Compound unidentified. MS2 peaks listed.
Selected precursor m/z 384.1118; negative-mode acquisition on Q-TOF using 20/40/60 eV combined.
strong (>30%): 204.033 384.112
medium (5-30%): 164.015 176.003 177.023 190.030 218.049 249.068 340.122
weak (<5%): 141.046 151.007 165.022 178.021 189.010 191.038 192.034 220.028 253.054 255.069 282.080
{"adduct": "[M-H]-", "formula": "C20H20ClN3O3", "smiles": "O=C(O)C1COCCN1Cc1nc2cc(Cl)ccc2n1Cc1ccccc1"}
